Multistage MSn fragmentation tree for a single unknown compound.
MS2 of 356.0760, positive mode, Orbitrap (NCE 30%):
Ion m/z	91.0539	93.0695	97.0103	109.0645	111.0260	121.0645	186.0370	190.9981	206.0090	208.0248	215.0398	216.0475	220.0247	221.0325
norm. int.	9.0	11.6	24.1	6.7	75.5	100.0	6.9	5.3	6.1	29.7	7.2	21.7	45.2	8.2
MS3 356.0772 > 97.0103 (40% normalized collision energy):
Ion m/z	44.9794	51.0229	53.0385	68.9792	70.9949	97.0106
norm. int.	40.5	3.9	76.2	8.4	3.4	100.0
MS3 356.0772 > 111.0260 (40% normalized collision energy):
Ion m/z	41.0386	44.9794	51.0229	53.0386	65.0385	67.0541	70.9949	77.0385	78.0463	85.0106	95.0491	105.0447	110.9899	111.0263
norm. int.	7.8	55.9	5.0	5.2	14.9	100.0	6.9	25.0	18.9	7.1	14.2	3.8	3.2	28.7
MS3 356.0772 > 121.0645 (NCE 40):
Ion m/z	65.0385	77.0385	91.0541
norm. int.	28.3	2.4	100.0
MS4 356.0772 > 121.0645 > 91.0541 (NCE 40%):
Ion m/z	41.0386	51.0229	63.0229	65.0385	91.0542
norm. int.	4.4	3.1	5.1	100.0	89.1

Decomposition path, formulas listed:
C19H18NO2S2+ -(C14H13NO2S)-> C5H5S+
C19H18NO2S2+ -(C13H11NO2S)-> C6H7S+
C19H18NO2S2+ -(C11H9NOS2)-> C8H9O+ -(CH2O)-> C7H7+
1. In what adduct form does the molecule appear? [M+H-H2O]+
2. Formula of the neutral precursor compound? C19H19NO3S2
3. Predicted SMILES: Cc1ccccc1OCC(=O)NCC(O)(c1cccs1)c1cccs1
